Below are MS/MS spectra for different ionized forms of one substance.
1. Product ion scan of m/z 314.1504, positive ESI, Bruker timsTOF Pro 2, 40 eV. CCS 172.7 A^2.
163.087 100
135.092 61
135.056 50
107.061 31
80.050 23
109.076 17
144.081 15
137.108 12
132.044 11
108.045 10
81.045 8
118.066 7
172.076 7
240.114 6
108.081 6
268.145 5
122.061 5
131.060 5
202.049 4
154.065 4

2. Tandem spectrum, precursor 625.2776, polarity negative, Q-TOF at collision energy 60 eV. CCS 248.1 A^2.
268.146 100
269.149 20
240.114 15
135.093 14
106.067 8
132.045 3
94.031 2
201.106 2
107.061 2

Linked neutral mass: 313.1431 from 314.1504 as [M+H]+, 313.1424 from 625.2776 as [2M-H]-
1. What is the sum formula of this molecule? C17H19N3O3
2. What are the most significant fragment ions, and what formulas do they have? from the [M+H]+ precursor, 163.087 C9H11N2O+; 135.092 C8H11N2+; 135.056 C7H7N2O+; 107.061 C6H7N2+; 80.050 C5H6N+
3. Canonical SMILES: CCn1cc(C(=O)Nc2cccc(CC(=O)O)c2)c(C2CC2)n1
4. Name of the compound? 2-[3-(3-cyclopropyl-1-ethyl-1H-pyrazole-4-amido)phenyl]acetic acid
